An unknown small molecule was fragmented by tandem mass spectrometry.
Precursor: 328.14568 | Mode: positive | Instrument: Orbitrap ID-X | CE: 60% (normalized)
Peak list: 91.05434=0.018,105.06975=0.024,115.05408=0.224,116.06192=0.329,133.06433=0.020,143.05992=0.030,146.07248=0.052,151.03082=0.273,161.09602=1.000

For [M+H-H2O]+ the neutral molecule weighs 328.14568 + 17.0033 = 345.1490.
formula_candidates=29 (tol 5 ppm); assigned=C20H24ClNO2; error=-1.7 ppm; rdbe=9
Fragment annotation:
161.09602 C11H13O+, loss of C9H10ClN
151.03082 C9H8Cl+, loss of C11H15NO
116.06192 C9H8+, loss of C11H15ClNO
115.05408 C9H7+, loss of C11H16ClNO
Proposed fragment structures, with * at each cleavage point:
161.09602 *C(=O)c1ccc(C(C)(C)C)cc1
151.03082 *CCC(*)c1cccc(Cl)c1
These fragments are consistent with 4-tert-butyl-N-[3-(3-chlorophenyl)-3-hydroxypropyl]benzamide, C20H24ClNO2 (CC(C)(C)c1ccc(C(=O)NCCC(O)c2cccc(Cl)c2)cc1).
